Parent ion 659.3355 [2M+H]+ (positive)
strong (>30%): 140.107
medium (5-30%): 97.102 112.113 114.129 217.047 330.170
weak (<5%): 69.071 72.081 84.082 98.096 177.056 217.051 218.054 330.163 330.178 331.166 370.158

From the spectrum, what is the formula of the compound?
C19H23NO4
Notes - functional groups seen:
amide; methoxy; benzene ring; piperidine
Translate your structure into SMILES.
COc1ccc2c(CC(=O)N3CC(C)CC(C)C3)cc(=O)oc2c1
Instrument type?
Bruker timsTOF Pro 2
Which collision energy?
60 eV
CCS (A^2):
253.4
